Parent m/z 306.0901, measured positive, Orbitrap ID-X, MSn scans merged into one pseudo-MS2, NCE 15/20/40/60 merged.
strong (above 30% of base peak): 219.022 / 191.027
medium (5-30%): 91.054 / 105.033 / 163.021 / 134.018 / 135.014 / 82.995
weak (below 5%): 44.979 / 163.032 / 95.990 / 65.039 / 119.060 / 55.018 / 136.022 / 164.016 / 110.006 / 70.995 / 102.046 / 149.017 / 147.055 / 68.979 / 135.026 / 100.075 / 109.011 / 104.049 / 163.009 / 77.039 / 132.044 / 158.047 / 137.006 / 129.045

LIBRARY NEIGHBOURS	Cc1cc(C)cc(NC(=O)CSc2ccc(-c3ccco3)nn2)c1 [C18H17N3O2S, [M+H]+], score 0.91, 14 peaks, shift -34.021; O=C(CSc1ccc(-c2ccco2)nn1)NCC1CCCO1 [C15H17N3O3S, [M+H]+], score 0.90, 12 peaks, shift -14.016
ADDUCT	[M+H]+
FORMULA	C14H15N3O3S
RDBE	9
SMILES	O=C(CSc1ccc(-c2ccco2)nn1)N1CCOCC1
